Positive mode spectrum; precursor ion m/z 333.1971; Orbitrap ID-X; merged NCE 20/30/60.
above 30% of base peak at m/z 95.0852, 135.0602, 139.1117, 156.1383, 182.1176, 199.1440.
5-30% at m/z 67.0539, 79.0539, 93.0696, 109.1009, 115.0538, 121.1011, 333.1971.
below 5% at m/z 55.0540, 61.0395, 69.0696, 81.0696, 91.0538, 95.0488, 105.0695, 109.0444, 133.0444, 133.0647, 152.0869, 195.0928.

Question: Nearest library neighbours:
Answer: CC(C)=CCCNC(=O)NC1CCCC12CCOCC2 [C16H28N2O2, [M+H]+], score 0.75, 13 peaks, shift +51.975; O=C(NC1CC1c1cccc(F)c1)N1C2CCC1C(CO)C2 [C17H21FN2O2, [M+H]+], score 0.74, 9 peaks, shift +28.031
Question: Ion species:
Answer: [M+H]+
Question: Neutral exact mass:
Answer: 332.1900
Question: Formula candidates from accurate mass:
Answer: C19H25FN2O2 (-0.6 ppm), C9H23F3N8O2 (+0.7 ppm), C10H27F2N6O2P (-0.9 ppm), C14H28F4N2S (-3.3 ppm), C14H25F5N2O (+3.4 ppm); 15 CHNOPSFCl formulas within 5 ppm
Question: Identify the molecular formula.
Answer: C19H25FN2O2
Question: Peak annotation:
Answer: 199.1440 C10H19N2O2+, 182.1176 C10H16NO2+, 156.1383 C9H18NO+, 139.1117 C9H15O+, 135.0602 C9H8F+, 95.0852 C7H11+, 93.0696 C7H9+, 67.0539 C5H7+
Question: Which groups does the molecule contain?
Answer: urea, benzene ring, aryl fluoride
Question: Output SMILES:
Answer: O=C(NC1CCc2c(F)cccc21)NC1CCCC12CCOCC2
